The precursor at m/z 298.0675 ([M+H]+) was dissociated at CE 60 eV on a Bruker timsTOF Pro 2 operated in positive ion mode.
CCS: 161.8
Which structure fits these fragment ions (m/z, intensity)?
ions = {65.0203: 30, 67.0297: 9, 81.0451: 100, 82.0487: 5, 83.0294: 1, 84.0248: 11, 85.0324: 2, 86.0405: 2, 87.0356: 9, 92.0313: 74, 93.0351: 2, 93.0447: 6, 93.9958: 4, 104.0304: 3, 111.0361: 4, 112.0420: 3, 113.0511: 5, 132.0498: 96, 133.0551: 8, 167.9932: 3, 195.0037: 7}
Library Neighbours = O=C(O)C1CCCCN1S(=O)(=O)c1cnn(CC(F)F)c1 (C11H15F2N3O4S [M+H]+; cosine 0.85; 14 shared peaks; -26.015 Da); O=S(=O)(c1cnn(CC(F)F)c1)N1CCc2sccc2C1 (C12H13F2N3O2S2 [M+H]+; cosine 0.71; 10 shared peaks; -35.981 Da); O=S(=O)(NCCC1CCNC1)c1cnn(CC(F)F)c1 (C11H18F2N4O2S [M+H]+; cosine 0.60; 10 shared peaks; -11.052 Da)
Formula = C9H13F2N3O4S
Fragments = 195.0037 C5H5F2N2O2S+; 81.0451 C4H5N2+; 65.0203 C2H3F2+
Rdbe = 4
Groups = carboxylic acid; sulfonamide; pyrazole
Smiles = CC(C(=O)O)N(C)S(=O)(=O)c1cnn(CC(F)F)c1
